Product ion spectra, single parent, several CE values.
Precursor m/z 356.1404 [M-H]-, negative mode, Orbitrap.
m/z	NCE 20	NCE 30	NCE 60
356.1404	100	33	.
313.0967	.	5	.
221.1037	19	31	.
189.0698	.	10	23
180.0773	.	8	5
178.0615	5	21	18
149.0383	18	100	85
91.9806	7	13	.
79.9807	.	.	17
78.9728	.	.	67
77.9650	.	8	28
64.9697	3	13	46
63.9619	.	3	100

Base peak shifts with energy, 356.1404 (C14H22N5O4S-) first, then 63.9619 (O2S-) at the top of the ramp.
- Label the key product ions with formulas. 221.1037 C10H13N4O2-, 189.0698 C7H13N2O2S-, 178.0615 C8H8N3O2-, 149.0383 C4H9N2O2S-, 91.9806 CH2NO2S-, 79.9807 H2NO2S-, 78.9728 HNO2S-, 77.9650 NO2S-
- Deduce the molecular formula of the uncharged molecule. C14H23N5O4S
- Tentative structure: Cn1c(N2CCC(NS(=O)(=O)N3CCCC3)C2)cc(=O)n(C)c1=O
